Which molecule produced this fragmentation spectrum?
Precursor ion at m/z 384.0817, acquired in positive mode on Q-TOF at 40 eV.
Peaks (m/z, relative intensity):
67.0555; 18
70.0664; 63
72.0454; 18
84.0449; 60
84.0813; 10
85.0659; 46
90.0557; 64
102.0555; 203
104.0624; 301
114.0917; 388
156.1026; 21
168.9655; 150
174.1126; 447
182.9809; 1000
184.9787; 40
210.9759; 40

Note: [M+H]+ assumed; M = 384.0817 - 1.0073 = 383.0744 Da.
Allowing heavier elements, C17H22BrNO4 fits at +3.1 ppm (RDBE 7).
Sub-formulas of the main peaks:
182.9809 C8H8Br+, loss of C9H15NO4
174.1126 C8H16NO3+, loss of C9H7BrO
168.9655 C7H6Br+, loss of C10H17NO4
114.0917 C6H12NO+, loss of C11H11BrO3
104.0624 C8H8+, loss of C9H15BrNO4
102.0555 C4H8NO2+, loss of C13H15BrO2
90.0557 C3H8NO2+, loss of C14H15BrO2
84.0449 C4H6NO+, loss of C13H17BrO3
70.0664 C4H8N+, loss of C13H15BrO4
The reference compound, O=C(O)CCN(C(=O)CCc1ccccc1Br)C1CCOCC1, has the formula C17H22BrNO4.
